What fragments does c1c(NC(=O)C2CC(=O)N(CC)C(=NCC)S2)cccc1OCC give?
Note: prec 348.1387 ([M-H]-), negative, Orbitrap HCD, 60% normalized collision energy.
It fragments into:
55.0183,9.4 [C3H3O-]|58.9955,7.2 [C2H3S-]|86.9903,13.5 [C3H3OS-]|96.0448,4.5 [C5H6NO-]|98.0605,100.0 [C5H8NO-]|
107.0370,84.1 [C6H5NO-]|108.0449,14.8 [C6H6NO-]|131.0640,13.9 [C5H11N2S-]|136.0760,67.8 [C8H10NO-]|160.0395,11.7 [C9H6NO2-]|
190.0866,3.8 [C11H12NO2-]
